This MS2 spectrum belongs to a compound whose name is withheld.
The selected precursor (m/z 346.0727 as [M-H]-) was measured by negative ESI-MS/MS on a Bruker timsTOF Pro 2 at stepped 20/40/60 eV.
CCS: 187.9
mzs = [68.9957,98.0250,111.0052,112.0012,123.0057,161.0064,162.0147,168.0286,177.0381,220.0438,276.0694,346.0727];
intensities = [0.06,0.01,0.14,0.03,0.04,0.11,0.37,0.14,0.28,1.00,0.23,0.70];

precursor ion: C15H15F3NO3S-
formula: C15H16F3NO3S
rdbe: 7
groups: amide, alcohol, methoxy, benzene ring, thiophene, trifluoromethyl
smiles: COc1ccc2sc(C(=O)NCCC(O)C(F)(F)F)c(C)c2c1
